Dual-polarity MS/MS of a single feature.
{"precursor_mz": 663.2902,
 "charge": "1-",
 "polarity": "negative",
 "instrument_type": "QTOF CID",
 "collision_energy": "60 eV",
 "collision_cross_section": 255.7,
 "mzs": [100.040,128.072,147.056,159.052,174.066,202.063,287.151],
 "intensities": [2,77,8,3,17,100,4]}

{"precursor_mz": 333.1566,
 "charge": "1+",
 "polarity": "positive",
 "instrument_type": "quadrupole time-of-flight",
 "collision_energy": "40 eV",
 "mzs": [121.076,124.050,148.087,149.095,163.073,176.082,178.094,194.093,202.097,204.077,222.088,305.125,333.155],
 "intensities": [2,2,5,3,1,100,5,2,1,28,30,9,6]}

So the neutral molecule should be 332.1487 from 663.2902 as [2M-H]-, 332.1493 from 333.1566 as [M+H]+.
{"formula": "C16H20N4O4", "fragments": "from the [2M-H]- precursor, 287.151 C15H19N4O2-; 202.063 C10H8N3O2-; 174.066 C9H8N3O-; 147.056 C8H7N2O-; 128.072 C6H10NO2-", "smiles": "c12cc(=O)[nH]n1c(C)c(CC(=O)N(CC(=O)O)C1CCC1)c(C)n2"}
